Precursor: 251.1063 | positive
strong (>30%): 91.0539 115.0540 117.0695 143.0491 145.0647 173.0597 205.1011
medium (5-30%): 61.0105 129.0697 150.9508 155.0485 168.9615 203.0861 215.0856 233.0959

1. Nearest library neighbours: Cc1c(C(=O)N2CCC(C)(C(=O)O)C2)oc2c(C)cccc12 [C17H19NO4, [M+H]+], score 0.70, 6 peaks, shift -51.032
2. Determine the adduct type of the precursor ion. [M+H]+
3. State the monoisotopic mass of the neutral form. 250.0994
4. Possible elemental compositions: C17H14O2 (-1.4 ppm), C8H16FN4O2P (-1.9 ppm), C12H15ClN4 (+2.0 ppm), C9H16ClFN4O (-2.6 ppm), C10H14N6S (-4.2 ppm); 10 CHNOPSFCl formulas within 5 ppm
5. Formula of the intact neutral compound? C17H14O2
6. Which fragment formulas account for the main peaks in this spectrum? 205.1011 C16H13+; 173.0597 C11H9O2+; 91.0539 C7H7+
7. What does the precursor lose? CH2O2 (formic acid (or H2O + CO)) to 205.1011, C6H6 (benzene) to 173.0597
8. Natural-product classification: Shikimates and Phenylpropanoids > Diazotetronic acids and derivatives > Pulvinones
9. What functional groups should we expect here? lactone; benzene ring
10. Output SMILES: O=C1OCC(c2ccccc2)=C1Cc1ccccc1
11. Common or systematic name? Ralfuranone L
12. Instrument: Orbitrap ID-X
13. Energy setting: 30% (normalized)
